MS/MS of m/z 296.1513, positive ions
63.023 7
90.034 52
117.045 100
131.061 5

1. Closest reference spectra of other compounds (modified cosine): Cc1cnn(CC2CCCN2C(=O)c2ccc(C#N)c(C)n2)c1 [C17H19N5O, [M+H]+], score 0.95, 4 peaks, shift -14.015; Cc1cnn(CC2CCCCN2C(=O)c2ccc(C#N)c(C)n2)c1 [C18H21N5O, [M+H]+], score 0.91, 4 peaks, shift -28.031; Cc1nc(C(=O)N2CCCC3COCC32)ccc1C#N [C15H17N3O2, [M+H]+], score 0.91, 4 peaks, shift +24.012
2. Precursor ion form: [M+H]+
3. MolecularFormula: C16H17N5O
4. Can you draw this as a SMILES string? Cc1nc(C(=O)N2CCCC2Cn2cccn2)ccc1C#N
5. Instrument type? Bruker timsTOF Pro 2
6. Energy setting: 60 eV
7. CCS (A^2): 172.6
